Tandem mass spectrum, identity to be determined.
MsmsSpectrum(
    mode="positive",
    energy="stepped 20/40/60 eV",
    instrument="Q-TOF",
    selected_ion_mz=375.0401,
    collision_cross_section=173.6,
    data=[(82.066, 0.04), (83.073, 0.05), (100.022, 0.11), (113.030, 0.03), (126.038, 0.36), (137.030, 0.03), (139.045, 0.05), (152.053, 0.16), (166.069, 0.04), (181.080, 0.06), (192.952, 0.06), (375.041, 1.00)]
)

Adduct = [M+H]+
Precursor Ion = C15H17ClFN2O2S2+
Formula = C15H16ClFN2O2S2
Rdbe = 8
Smiles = Cc1csc(C2CCCN(S(=O)(=O)c3c(F)cccc3Cl)C2)n1
